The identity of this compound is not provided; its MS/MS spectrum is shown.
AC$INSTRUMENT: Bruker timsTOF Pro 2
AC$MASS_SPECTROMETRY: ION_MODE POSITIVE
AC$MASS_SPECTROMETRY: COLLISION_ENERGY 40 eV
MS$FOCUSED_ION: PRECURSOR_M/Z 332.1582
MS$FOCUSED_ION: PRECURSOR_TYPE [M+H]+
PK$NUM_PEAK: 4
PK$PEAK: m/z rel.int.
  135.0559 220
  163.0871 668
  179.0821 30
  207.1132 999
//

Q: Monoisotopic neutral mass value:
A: 331.1508
Q: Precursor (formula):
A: C15H21F3N3O2+
Q: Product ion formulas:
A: 207.1132 C11H15N2O2+, 163.0871 C9H11N2O+
Q: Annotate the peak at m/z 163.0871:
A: C9H11N2O+
Q: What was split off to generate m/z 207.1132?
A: C4H6F3N
Q: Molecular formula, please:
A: C15H20F3N3O2
Q: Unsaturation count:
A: 6
Q: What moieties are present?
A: amide, pyrazole, trifluoromethyl
Q: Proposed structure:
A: CCn1nc(C(=O)N2CC(C(F)(F)F)C2)c2c1C(C)OC(C)C2
